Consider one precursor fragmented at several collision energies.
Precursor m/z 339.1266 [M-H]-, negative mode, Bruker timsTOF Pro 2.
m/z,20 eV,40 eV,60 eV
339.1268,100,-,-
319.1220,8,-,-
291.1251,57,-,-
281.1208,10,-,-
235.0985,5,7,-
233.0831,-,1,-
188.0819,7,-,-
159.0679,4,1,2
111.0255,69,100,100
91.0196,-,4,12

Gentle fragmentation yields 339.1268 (C18H16FN4O2-) as the main ion, while stronger fragmentation makes 111.0255 (C6H4FO-) the main ion.
Q: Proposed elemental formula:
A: C18H17FN4O2
Q: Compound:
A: N-[2-(4-ethyl-4H-1,2,4-triazol-3-yl)phenyl]-2-(2-fluorophenoxy)acetamide
Q: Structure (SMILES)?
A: CCn1cnnc1-c1ccccc1NC(=O)COc1ccccc1F
